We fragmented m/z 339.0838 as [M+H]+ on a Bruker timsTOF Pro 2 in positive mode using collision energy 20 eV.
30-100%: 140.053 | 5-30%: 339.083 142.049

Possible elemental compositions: C15H18N2O3S2 (+1.9 ppm), C10H19ClN6OS2 (+4.4 ppm), C11H18ClF3O6 (+6.3 ppm); 108 CHNOPSFCl formulas within 10 ppm. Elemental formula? C15H18N2O3S2. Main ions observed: 140.053 C7H10NS+. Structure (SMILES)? Cc1csc(C(C)(C)NC(=O)c2cccc(S(C)(=O)=O)c2)n1.
